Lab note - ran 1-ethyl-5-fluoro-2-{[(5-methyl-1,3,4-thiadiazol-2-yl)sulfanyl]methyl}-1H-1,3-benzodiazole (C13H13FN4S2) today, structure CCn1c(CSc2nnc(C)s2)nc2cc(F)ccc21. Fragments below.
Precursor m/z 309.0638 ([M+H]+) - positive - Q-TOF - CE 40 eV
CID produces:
LARGE (>30%): 177.0828. MEDIUM (5-30%): 149.0513	209.0546	136.0562	175.0671	137.0530	109.0454	110.0412	176.0739. SMALL (<5%): 181.0235	151.0669	122.0405	162.0595.
